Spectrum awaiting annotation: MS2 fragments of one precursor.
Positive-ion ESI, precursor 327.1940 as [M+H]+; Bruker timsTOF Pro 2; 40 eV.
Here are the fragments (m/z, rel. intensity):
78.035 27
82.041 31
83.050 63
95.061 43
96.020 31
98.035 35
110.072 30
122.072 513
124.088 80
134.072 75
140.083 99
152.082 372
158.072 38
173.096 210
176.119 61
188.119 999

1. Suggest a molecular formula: C17H22N6O
2. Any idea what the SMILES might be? CC(C)(C)c1ccc(C#N)c(NCC2CCOC2c2ncn[nH]2)n1
3. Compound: 6-tert-butyl-2-({[(2S,3S)-2-(1H-1,2,4-triazol-5-yl)oxolan-3-yl]methyl}amino)pyridine-3-carbonitrile
